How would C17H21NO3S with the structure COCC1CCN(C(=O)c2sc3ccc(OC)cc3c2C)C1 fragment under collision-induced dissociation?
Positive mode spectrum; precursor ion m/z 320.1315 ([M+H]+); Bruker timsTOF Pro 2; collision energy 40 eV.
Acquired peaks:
+ (below 5%): 190.009
++ (5-30%): 162.014, 134.019, 207.030
+++ (above 30% of base peak): 205.033, 177.038
CCS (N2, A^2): 175.2
